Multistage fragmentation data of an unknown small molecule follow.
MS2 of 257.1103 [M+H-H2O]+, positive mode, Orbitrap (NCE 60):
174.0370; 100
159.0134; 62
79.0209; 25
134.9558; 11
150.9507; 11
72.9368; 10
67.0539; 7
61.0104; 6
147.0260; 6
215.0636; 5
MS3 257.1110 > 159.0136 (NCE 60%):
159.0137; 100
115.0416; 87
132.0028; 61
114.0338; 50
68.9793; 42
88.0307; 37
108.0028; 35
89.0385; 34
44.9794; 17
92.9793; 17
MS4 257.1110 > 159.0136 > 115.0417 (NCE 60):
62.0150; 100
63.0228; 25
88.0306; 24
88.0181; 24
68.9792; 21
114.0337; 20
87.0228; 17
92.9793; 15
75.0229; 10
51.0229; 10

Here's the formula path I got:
C15H17N2S+ -(C6H12N)-> C9H5NS+ -(CS)-> C8H5N+
- Formula: C15H18N2OS
- Identify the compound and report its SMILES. CN(C(=O)c1cc2ccccc2s1)C(CN)C1CC1
